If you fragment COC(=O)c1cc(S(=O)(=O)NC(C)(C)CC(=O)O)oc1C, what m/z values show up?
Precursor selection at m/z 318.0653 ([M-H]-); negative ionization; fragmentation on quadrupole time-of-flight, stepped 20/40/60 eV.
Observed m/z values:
77.9647   11% "NO2S-"; 139.0399   10% "C7H7O3-"; 143.9760   4% "C4H2NO3S-"; 218.0131   100% "C7H8NO5S-"; 318.0648   3% "C12H16NO7S-".
